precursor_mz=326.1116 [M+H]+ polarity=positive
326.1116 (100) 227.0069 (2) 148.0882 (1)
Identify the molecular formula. C16H24BrNO
Anyone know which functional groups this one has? tertiary amine, benzene ring, piperidine, aryl bromide
Proposed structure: CC1CCCCN1CCCCOc1ccccc1Br
MS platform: Orbitrap ID-X
CE: 20% (normalized)
